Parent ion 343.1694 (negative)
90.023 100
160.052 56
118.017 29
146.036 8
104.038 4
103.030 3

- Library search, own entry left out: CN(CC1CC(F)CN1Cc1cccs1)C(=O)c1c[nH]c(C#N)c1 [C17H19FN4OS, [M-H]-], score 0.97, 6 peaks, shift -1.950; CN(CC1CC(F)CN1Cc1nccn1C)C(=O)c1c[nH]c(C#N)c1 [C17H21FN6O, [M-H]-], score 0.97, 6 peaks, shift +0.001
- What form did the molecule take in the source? [M-H]-
- Formula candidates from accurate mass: C17H21FN6O (+1.7 ppm), C9H25FN8O3S (+3.6 ppm), C16H31ClF2OS (+4.2 ppm), C11H23F3N6O3 (-4.9 ppm); 50 CHNOPSFCl formulas within 10 ppm
- From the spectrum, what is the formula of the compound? C17H21FN6O
- Present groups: amide; tertiary amine; nitrile; pyrrolidine; pyrazole
- SMILES: CN(CC1CC(F)CN1Cc1ccnn1C)C(=O)c1c[nH]c(C#N)c1
- MS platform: Bruker timsTOF Pro 2
- Collision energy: 60 eV
- CCS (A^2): 181.9
